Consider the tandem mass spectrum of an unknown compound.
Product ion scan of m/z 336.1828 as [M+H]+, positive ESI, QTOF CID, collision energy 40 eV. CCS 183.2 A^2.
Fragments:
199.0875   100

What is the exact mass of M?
335.1746
Ion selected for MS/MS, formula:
C19H22N5O+
Major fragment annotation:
199.0875 C12H11N2O+
Q: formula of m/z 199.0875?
C12H11N2O+
Give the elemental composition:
C19H21N5O
Equivalents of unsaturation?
12
Which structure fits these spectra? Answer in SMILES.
c1(C)c(C(=O)N2CCCC2c2ccn[nH]2)cnn1-c1cccc(C)c1
